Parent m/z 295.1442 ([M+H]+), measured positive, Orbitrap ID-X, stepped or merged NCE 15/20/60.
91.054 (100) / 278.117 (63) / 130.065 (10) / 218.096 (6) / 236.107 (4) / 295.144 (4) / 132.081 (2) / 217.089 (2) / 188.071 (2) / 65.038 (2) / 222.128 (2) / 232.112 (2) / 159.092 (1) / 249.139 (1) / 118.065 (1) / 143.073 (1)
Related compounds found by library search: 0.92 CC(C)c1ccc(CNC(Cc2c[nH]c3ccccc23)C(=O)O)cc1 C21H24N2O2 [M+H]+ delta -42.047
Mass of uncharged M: 294.1368
Possible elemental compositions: C18H18N2O2 (+0.3 ppm), C10H19F5N2O2 (+0.9 ppm), C13H19ClN6 (+3.2 ppm), C15H19FN2O3 (-3.6 ppm); 13 CHNOPSFCl formulas within 5 ppm
Give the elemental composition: C18H18N2O2
Translate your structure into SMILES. NC(Cc1c[nH]c2ccccc12)C(=O)OCc1ccccc1
Name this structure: L-Tryptophan benzyl ester
